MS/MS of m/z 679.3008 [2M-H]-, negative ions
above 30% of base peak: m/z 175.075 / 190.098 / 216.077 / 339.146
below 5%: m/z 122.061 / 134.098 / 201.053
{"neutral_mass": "340.1535", "formula": "C18H20N4O3", "fragments": "339.146 C18H19N4O3-, 216.077 C11H10N3O2-, 190.098 C10H12N3O-", "rdbe": "11", "smiles": "COc1cccc(NC(=O)Cc2c(C)nc3c(c2C)c(=O)[nH]n3C)c1", "name": "N-(3-methoxyphenyl)-2-{1,4,6-trimethyl-3-oxo-1H,2H,3H-pyrazolo[3,4-b]pyridin-5-yl}acetamide", "instrument": "Bruker timsTOF Pro 2", "collision_energy": "60 eV", "ccs": "251.3"}
